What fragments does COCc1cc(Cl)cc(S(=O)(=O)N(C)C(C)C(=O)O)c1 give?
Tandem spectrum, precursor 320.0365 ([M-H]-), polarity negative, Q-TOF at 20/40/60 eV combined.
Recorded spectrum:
# DOMINANT (above 30% of base peak)
218.9893,248.0157
# INTERMEDIATE (5-30%)
155.0273,320.0369
# MINOR (below 5%)
184.0540
